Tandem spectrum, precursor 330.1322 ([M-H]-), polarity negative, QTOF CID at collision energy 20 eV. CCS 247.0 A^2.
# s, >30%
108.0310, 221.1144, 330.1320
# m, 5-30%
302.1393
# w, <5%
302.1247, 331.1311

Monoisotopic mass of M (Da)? 331.1393. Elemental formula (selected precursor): C14H16N7O3-. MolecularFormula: C14H17N7O3. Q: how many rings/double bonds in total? 10. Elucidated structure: Cc1ocnc1C(=O)NC(CC(C)C)c1nc(-c2nnc[nH]2)no1.
